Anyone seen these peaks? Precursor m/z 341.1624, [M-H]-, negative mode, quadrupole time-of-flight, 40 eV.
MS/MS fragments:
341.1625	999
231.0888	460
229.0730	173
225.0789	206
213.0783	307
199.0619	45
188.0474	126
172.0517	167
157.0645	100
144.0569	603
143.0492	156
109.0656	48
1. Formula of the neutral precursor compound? C18H22N4O3
2. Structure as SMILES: O=C(c1ccc(-c2ncn[nH]2)cc1)N1CCOCC1C1CCCC1O
